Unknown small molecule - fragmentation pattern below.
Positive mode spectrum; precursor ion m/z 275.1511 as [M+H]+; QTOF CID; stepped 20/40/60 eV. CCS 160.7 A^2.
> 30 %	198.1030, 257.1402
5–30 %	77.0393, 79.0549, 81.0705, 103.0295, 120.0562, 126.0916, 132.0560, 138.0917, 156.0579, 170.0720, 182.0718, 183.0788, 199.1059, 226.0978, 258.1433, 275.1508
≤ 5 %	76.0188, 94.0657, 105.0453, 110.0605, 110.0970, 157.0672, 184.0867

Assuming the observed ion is [M+H]+, M is 275.1511 - 1.0073 = 274.1438 Da.
Candidate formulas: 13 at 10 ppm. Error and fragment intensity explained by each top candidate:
C11H19FN4O3 -1.1 ppm, 69%
C12H23N2O3P -2.9 ppm, 79%
C14H18N4O2 +3.1 ppm, 88%
Given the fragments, C14H18N4O2 is the most plausible formula (+3.1 ppm; RDBE 8).
Fragment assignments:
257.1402 C14H17N4O+, loss of water (H2O)
226.0978 C13H12N3O+, loss of CH7NO
198.1030 C12H12N3+, loss of C2H7NO2
138.0917 C8H12NO+, loss of C6H7N3O
132.0560 C7H6N3+, loss of C7H13NO2
126.0916 C7H12NO+, loss of C7H7N3O
103.0295 C6H3N2+, loss of C8H16N2O2
Substructures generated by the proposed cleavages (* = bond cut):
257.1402 *C1(CC(=O)NC)CCCN(c2cccc(C#N)n2)C1
226.0978 *C(=O)CC1(*)CCCN(c2cccc(C#N)n2)C1
198.1030 *CC1(*)CCCN(c2cccc(C#N)n2)C1
103.0295 *c1cccc(C#N)n1
Verdict: CNC(=O)CC1(O)CCCN(c2cccc(C#N)n2)C1 (formula C14H18N4O2).
